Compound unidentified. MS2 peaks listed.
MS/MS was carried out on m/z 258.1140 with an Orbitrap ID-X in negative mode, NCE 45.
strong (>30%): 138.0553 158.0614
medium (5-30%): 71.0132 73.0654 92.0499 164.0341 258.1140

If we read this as [M-H]-, the neutral should be 258.1140 + 1.0073 = 259.1213 Da.
Formula: C12H18FNO4, -2.7 ppm, RDBE 4 (one of 8 candidates at 5 ppm).
Major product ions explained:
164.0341 C8H6NO3-, loss of C4H11FO
138.0553 C7H8NO2-, loss of C5H9FO2
92.0499 C6H6N-, loss of C6H11FO4
73.0654 C4H9O-, loss of C8H8FNO3
71.0132 C3H3O2-, loss of C9H14FNO2
Proposed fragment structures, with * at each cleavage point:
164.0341 *C(=O)N1C2CC(*)C(C2)C1C(=O)O
138.0553 *C1CC2CC1C(C(=O)O)N2*
73.0654 *OC(C)(C)C
Formula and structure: C12H18FNO4; CC(C)(C)OC(=O)N1C2CC(F)C(C2)C1C(=O)O
